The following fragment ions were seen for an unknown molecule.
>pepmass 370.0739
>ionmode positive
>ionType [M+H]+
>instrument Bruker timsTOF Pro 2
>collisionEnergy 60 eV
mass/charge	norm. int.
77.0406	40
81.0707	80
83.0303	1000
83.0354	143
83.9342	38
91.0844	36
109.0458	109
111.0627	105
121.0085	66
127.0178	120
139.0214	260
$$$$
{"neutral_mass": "369.0658", "precursor_ion": "C14H16F4NO4S+", "fragments": "121.0085 C7H2FO+; 81.0707 C6H9+", "formula": "C14H15F4NO4S", "rdbe": "6", "groups": "carboxylic acid; sulfonamide; benzene ring; trifluoromethyl; aryl fluoride", "smiles": "O=C(O)c1ccc(S(=O)(=O)NC2CCCCC2C(F)(F)F)c(F)c1"}
